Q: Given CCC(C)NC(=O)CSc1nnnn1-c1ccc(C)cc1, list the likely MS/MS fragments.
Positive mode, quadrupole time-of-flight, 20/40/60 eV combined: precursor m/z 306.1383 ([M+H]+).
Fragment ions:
MEDIUM | 306.139 [C14H20N5OS+] 207.054 205.043 179.065 177.049 164.040 163.033 131.061 114.092 [C6H12NO+] 106.065 91.054 [C7H7+] 76.022
LARGE | 146.064 [C6H12NOS+] 133.077 118.069 [C5H12NS+] 90.001 [C2H4NOS+]
Collision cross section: 174.4
